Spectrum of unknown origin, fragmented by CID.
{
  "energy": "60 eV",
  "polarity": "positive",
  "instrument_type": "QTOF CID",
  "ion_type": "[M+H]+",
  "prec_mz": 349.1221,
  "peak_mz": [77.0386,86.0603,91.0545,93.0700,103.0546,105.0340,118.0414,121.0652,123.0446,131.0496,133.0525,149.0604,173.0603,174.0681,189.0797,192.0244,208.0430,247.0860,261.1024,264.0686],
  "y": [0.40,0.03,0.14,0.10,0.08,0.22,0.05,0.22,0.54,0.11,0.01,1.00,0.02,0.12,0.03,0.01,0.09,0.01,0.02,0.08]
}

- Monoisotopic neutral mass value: 348.1144
- Identify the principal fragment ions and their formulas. 149.0604 C9H9O2+; 123.0446 C7H7O2+; 77.0386 C6H5+
- Best-fit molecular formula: C17H20N2O4S
- Write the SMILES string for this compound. Cc1csc(=O)n1CCC(=O)N(C)Cc1ccc2c(c1)OCCO2
